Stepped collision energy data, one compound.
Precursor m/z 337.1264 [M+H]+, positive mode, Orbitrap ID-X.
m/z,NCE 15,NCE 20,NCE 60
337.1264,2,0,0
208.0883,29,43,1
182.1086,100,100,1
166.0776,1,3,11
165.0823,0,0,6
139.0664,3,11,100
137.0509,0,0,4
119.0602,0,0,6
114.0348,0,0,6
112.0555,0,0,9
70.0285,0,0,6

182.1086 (C9H13FN3+) is most intense at low collision energy but is overtaken by 139.0664 (C7H8FN2+) at high collision energy.
{"formula": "C16H15F3N4O", "smiles": "O=C(Nc1cc(F)cc(F)c1)N1CCN(c2ncccc2F)CC1"}
